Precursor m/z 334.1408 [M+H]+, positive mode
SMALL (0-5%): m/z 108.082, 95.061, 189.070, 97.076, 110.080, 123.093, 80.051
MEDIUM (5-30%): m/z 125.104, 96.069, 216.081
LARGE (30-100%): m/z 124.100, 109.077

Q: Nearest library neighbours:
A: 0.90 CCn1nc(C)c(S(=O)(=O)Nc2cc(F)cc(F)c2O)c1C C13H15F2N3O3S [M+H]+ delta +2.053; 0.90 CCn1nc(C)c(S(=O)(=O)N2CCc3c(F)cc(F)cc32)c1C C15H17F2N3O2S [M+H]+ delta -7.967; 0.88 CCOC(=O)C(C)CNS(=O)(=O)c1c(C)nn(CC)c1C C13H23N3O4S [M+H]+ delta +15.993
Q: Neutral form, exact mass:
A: 333.1323
Q: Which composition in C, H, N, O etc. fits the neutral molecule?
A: C14H21F2N3O2S
Q: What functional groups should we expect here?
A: sulfonamide; piperidine; pyrazole
Q: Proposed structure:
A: CCn1nc(C)c(S(=O)(=O)N2CCC3(C)C(C2)C3(F)F)c1C
Q: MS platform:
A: Bruker timsTOF Pro 2
Q: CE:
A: 60 eV
Q: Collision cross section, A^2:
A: 170.8
